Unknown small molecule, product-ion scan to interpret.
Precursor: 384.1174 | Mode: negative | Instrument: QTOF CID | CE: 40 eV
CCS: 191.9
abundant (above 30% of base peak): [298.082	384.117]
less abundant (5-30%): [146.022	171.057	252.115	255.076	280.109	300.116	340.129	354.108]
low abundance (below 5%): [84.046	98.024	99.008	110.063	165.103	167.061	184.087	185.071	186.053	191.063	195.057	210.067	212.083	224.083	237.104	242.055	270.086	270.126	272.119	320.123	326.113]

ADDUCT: [M-H]-
PRECURSOR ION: C17H17F3N3O4-
FORMULA: C17H18F3N3O4
RDBE: 9
GROUPS: carboxylic acid; amide; lactam; pyridine; piperidine; trifluoromethyl
SMILES: O=C(O)C1CC(=O)N(C2CCN(C(=O)c3ncccc3C(F)(F)F)CC2)C1
NAME: 5-oxo-1-{1-[3-(trifluoromethyl)pyridine-2-carbonyl]piperidin-4-yl}pyrrolidine-3-carboxylic acid
